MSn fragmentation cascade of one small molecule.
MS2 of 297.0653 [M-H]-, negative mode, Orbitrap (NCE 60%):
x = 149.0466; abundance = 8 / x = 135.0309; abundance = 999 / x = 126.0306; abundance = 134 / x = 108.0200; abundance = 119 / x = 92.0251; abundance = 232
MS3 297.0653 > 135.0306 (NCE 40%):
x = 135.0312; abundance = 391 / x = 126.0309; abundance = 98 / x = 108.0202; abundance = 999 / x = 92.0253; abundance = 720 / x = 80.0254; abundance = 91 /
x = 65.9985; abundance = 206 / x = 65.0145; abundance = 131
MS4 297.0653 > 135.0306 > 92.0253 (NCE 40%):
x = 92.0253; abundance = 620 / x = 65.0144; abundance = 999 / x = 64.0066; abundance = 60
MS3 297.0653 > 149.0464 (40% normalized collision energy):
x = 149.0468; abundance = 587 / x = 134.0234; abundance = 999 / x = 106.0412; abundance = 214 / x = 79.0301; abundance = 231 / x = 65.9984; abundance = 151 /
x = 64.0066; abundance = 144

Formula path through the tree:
C11H13N4O4S- -(C6H10O3S)-> C5H3N4O- -(CHNO)-> C4H2N3-
C11H13N4O4S- -(C5H8O3S)-> C6H5N4O-
FORMULA	C11H14N4O4S
SMILES	CSCC1OC(n2cnc3c(=O)nc[nH]c32)C(O)C1O
NAME	5'-Methylthioinosine
